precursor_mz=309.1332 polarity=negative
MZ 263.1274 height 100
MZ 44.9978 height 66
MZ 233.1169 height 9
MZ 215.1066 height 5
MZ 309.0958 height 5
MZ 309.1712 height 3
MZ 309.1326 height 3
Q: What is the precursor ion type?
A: [M+HCOO]-
Q: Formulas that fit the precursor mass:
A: C9H21N4O3P (-0.5 ppm), C16H21FS (+0.7 ppm), C13H22F2OS (-3.6 ppm), C15H20O4 (-4.4 ppm), C13H19F3O2 (+4.9 ppm); 7 CHNOPSFCl formulas within 5 ppm
Q: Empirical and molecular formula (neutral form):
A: C15H20O4
Q: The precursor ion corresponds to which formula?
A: C16H21O6-
Q: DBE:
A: 6
Q: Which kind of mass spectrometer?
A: Orbitrap ID-X
Q: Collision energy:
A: 15% (normalized)
